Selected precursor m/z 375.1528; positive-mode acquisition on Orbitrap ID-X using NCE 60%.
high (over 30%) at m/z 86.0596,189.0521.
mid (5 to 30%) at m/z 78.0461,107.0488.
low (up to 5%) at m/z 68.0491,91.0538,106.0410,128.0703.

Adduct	[M+H]+
Formula	C17H21F3N2O4
Smiles	CC(=O)N1CC(O)CC1C(=O)N(C)Cc1ccc(OCC(F)(F)F)cc1
